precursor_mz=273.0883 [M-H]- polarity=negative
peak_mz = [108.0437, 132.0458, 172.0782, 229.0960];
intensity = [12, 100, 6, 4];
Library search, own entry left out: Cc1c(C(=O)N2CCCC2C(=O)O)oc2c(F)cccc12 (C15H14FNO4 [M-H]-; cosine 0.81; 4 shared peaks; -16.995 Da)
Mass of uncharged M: 274.0954
Predicted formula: C14H14N2O4
Which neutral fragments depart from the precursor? CO2 (carbon dioxide) to 229.0960
Structure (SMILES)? Cc1ccc2oc(C(=O)N3CCCC3C(=O)O)cc2n1
Instrument: Bruker timsTOF Pro 2
Collision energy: 40 eV
CCS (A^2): 175.6
